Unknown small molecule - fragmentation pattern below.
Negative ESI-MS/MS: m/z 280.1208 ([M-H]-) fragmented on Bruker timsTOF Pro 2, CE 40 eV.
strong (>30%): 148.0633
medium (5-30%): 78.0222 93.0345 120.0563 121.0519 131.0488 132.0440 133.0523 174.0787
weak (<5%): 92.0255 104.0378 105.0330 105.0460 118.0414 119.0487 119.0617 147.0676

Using [M-H]-, the arithmetic 280.1208 + 1.0073 gives 281.1281 Da for M.
18 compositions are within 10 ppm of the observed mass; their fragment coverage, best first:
C15H15N5O +1.5 ppm, 100%
C12H16FN5O2 -2.6 ppm, 100%
C13H20N3O2P -4.4 ppm, 100%
C14H20ClN3O -5.0 ppm, 100%
Equal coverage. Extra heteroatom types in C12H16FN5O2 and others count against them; C15H15N5O stands (+1.5 ppm, RDBE 11).
Assigned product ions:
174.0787 C8H8N5-, loss of C7H6O
148.0633 C6H6N5-, loss of C9H8O
133.0523 C6H5N4-, loss of C9H9NO
132.0440 C8H6NO-, loss of C7H8N4
131.0488 C9H7O-, loss of C6H7N5
121.0519 C5H5N4-, loss of C10H9NO
93.0345 C6H5O-, loss of C9H9N5
These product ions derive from Cc1nnc2ccc(NCC3Cc4ccccc4O3)nn12, molecular formula C15H15N5O.
